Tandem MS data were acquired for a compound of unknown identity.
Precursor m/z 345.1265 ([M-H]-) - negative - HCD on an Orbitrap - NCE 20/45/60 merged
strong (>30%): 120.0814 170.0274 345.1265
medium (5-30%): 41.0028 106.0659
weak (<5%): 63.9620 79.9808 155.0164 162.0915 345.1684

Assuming [M-H]-, what neutral mass results? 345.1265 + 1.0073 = 346.1338 Da.
Mass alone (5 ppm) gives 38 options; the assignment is C18H22N2O3S, error -3.9 ppm, RDBE 9.
How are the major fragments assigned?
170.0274 C7H8NO2S-, loss of C11H13NO
162.0915 C10H12NO-, loss of C8H9NO2S
155.0164 C7H7O2S-, loss of C11H14N2O
120.0814 C8H10N-, loss of C10H11NO3S
106.0659 C7H8N-, loss of C11H13NO3S
41.0028 C2HO-, loss of C16H20N2O2S
Taken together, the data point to Cc1ccc(S(=O)(=O)NCCC(=O)Nc2c(C)cccc2C)cc1 (C18H22N2O3S).
